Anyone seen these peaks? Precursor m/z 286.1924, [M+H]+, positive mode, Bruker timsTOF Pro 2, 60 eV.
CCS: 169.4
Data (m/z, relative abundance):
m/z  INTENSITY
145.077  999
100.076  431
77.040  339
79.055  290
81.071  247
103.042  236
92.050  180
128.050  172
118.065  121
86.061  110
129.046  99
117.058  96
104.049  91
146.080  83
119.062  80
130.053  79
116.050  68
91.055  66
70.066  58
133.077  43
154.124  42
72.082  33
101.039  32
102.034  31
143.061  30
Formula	C17H23N3O
Groups	tertiary amine, benzene ring, morpholine, imidazole
Smiles	Cn1c(CN2CCOCC2C2CCC2)nc2ccccc21
Name	2-[(3-cyclobutylmorpholin-4-yl)methyl]-1-methyl-1H-1,3-benzodiazole
